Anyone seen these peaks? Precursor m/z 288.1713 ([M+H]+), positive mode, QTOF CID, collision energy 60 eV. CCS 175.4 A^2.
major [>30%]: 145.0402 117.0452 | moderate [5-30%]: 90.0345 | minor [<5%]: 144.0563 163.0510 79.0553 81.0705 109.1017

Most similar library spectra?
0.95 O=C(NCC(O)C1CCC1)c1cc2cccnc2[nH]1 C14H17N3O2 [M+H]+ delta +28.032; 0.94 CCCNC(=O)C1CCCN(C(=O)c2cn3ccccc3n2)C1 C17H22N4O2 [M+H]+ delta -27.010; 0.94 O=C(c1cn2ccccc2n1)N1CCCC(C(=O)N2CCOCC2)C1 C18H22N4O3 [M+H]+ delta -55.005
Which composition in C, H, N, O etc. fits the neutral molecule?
C16H21N3O2
Give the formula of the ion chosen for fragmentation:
C16H22N3O2+
Q: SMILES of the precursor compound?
CC1(C)CC(NC(=O)c2c[nH]c3cccnc23)C(C)(C)O1
